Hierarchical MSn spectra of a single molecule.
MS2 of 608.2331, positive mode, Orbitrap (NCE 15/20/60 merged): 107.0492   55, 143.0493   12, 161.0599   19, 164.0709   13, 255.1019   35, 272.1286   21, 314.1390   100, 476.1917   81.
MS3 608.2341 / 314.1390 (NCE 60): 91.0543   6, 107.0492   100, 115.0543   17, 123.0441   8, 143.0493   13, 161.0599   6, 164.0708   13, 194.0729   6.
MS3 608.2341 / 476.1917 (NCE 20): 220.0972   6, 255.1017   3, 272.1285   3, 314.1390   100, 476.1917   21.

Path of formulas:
C29H38NO13+, minus C11H18O9 gives C18H20NO4+
C29H38NO13+, minus C5H8O4 gives C24H30NO9+
{"adduct": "[M+H]+", "formula": "C29H37NO13", "class": "Organoheterocyclic compounds > Isoquinolines and derivatives > Benzylisoquinolines", "smiles": "c12ccc(O)c(OC3OC(COC4OCC(O)(CO)C4O)C(O)C(O)C3O)c1C(Cc1ccc(O)cc1)N(C(C)=O)CC2"}
